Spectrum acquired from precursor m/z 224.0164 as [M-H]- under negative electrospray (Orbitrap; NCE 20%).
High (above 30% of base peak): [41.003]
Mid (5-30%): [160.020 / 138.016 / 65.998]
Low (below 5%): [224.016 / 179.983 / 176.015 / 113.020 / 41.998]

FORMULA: C10H5F2NO3
SMILES: Fc1cccc(F)c1-c1cc(C(=O)O)on1
